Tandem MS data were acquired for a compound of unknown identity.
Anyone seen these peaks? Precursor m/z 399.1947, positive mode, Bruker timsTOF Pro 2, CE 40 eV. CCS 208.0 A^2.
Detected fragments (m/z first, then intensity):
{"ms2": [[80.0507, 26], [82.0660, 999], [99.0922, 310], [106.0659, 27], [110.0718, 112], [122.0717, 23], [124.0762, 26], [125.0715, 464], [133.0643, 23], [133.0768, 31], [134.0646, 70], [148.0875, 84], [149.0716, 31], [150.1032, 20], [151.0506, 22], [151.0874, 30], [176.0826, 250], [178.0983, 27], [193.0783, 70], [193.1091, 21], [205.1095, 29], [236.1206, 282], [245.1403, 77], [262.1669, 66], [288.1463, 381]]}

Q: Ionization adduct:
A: [M+H]+
Q: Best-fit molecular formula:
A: C20H23FN6O2
Q: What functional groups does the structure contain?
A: tertiary amine, urea, benzene ring, pyrrolidine, pyrazole, aryl fluoride
Q: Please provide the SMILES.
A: Cc1c(-c2cc(CN3CCC(NC(=O)Nc4ccc(F)cc4)C3)on2)cnn1C
